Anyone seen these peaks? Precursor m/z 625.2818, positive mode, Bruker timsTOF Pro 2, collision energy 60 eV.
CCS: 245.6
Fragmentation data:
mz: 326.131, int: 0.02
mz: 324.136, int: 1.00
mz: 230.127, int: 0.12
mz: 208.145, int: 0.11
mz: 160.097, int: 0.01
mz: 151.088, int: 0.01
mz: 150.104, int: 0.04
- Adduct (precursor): [2M+Na]+
- Molecular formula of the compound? C13H23N3O3S
- Precursor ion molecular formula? C26H46N6NaO6S2+
- Assign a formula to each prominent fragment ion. 230.127 C11H17N3NaO+, 208.145 C11H18N3O+, 150.104 C8H12N3+
- Number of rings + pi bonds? 4
- Elucidated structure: CCS(=O)(=O)CC(C)NC(=O)c1cc(CC(C)C)n[nH]1
